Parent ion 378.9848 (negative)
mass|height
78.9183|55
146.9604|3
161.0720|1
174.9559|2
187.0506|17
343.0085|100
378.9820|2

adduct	[M+Cl]-
neutral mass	344.0160
formula	C16H13BrN2O2
precursor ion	C16H13BrClN2O2-
neutral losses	ClH (hydrogen chloride) to 343.0085
smiles	CN1C(=O)Cc2cc(NC(=O)c3cccc(Br)c3)ccc21
instrument	Orbitrap ID-X, MSn scans merged into one pseudo-MS2
collision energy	NCE 15/20/40/60 merged
